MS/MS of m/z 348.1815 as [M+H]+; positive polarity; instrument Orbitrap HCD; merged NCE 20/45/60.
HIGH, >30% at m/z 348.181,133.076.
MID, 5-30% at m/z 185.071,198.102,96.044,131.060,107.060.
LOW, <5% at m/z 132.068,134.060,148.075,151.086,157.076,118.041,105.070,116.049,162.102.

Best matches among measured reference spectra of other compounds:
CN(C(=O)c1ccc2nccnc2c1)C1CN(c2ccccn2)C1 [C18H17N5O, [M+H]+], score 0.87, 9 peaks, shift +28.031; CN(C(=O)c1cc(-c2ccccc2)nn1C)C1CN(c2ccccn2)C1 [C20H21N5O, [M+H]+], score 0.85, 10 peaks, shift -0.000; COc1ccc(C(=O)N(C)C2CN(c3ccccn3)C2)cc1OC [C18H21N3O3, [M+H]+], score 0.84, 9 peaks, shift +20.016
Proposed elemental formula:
C20H21N5O
Identify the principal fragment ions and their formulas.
198.102 C12H12N3+, 185.071 C11H9N2O+, 133.076 C8H9N2+
In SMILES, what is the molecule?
CN(C(=O)c1ccc(Cn2ccnc2)cc1)C1CN(c2ccccn2)C1
